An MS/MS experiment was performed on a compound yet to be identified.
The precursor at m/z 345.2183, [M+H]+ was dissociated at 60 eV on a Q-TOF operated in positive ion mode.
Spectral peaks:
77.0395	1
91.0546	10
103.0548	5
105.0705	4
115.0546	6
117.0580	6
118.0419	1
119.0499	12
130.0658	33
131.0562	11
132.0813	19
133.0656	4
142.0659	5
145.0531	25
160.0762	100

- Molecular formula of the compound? C20H28N2O3
- SMILES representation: CC(C)C1OCCCC1CNC(=O)CN1CCc2ccccc2C1=O
- Proper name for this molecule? 2-(1-oxo-1,2,3,4-tetrahydroisoquinolin-2-yl)-N-{[2-(propan-2-yl)oxan-3-yl]methyl}acetamide
